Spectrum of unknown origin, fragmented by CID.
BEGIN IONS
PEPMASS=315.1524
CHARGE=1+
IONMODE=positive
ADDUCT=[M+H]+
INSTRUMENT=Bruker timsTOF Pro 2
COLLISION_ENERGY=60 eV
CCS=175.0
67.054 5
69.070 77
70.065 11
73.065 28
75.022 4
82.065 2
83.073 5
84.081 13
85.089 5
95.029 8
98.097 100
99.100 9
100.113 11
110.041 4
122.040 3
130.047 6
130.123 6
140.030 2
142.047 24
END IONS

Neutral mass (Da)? 314.1442. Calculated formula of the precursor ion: C15H21F2N2O3+. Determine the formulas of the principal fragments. 142.047 C7H6F2N+, 100.113 C6H14N+, 98.097 C6H12N+, 84.081 C5H10N+, 69.070 C5H9+. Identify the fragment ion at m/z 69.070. C5H9+. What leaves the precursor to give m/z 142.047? C8H15NO3. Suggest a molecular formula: C15H20F2N2O3. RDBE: 6. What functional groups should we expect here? ester, amide, methoxy, secondary amine, benzene ring, aryl fluoride. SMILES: COC(=O)C(NCC(=O)Nc1cc(F)ccc1F)C(C)(C)C. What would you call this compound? methyl 2-({[(2,5-difluorophenyl)carbamoyl]methyl}amino)-3,3-dimethylbutanoate.
